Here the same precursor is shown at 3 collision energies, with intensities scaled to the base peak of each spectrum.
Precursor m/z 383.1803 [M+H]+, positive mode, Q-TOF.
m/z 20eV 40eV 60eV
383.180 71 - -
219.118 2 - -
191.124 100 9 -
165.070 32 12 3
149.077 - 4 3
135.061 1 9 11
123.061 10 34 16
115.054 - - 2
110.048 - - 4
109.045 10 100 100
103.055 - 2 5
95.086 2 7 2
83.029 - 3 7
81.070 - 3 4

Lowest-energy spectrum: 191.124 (C13H16F+) on top. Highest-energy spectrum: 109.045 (C7H6F+) on top.
Give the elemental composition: C19H27FN2O3S. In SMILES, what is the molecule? CS(=O)(=O)NC1CCN(C(=O)C2(Cc3cccc(F)c3)CCCCC2)C1.
